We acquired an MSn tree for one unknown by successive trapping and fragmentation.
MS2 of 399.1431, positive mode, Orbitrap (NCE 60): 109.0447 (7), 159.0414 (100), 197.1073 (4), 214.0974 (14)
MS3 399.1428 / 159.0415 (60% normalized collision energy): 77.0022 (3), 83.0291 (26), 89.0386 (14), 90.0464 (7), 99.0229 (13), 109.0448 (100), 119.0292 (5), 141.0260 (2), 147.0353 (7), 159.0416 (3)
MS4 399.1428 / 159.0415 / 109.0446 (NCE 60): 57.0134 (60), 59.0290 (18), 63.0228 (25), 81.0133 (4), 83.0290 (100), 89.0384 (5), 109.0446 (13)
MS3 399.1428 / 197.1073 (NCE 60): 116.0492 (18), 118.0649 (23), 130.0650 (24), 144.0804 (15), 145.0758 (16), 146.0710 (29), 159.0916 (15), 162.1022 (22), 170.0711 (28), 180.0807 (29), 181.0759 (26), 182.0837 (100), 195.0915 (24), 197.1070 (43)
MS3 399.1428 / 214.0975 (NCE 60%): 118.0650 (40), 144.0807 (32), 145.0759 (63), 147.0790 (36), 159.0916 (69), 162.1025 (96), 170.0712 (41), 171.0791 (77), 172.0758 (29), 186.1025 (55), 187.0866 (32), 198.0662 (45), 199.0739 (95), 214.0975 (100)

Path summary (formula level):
C21H18F3N4O+, minus C13H12N4O gives C8H6F3+, minus CF2 gives C7H6F+
Q: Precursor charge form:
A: [M+H]+
Q: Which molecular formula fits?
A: C21H17F3N4O
Q: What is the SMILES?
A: Cc1ccc(-n2ncc3c(=O)n(Cc4cccc(C(F)(F)F)c4)cnc32)c(C)c1
